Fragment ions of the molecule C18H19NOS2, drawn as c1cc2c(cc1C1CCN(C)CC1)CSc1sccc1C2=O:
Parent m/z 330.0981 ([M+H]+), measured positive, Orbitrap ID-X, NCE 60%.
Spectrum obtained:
high: 98.096 70.065 44.049. mid: 330.098 298.126 297.118 97.088 96.080 82.065 55.054 42.034. low: 93.057.
